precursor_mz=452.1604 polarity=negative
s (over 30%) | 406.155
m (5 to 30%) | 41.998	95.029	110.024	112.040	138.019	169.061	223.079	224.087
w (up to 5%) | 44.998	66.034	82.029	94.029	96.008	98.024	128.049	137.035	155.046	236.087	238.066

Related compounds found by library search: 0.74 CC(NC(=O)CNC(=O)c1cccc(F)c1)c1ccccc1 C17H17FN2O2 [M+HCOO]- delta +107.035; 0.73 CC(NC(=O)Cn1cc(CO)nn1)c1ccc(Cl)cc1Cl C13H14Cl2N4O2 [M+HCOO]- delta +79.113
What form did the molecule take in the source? [M+HCOO]-
Molecular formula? C23H22FN3O3
Exercise: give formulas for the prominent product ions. 406.155 C23H21FN3O3-, 224.087 C15H11FN-, 169.061 C7H9N2O3-, 138.019 C6H4NO3-, 112.040 C5H6NO2-, 110.024 C5H4NO2-, 95.029 C6H4F-, 41.998 CNO-
Which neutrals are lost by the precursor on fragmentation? CH2O2 (formic acid from the adduct) to 406.155
Do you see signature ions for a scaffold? 41.998 = cyanate
Top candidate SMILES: C(Cc1cc(OC)no1)C(=O)NCC(c1ccc(F)cc1)c1c[nH]c2ccccc12
Instrument: Orbitrap ID-X, MSn scans merged into one pseudo-MS2
Energy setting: NCE 15/20/40/60 merged
